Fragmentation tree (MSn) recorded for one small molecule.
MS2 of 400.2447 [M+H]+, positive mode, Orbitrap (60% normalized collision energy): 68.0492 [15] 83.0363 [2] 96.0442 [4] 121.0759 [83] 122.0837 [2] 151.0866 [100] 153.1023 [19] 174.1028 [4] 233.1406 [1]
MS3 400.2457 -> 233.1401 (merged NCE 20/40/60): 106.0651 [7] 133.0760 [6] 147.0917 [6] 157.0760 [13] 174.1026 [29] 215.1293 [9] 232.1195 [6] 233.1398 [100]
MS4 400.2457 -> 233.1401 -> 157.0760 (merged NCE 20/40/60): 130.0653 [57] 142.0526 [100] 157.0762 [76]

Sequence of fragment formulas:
C20H30N7O2+ -(C8H13N3O)-> C12H17N4O+ -(C2H8N2O)-> C10H9N2+
State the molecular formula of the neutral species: C20H29N7O2. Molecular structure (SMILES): CNC(=O)c1nc(C)c(C)c(N2CCC(NCc3nn(C)c4c3COCC4)C2)n1.
